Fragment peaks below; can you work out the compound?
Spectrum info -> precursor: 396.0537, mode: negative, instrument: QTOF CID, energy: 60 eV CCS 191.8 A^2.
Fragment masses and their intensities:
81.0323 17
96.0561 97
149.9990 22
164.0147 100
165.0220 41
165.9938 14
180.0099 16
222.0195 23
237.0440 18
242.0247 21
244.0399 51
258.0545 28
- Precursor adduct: [M-H]-
- Formula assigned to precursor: C15H15ClN5O4S-
- Molecular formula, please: C15H16ClN5O4S
- How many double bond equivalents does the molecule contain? 10
- Candidate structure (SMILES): CCOC(=O)c1c(Cl)c2ncc(S(=O)(=O)Nc3ccnn3C)cc2n1C
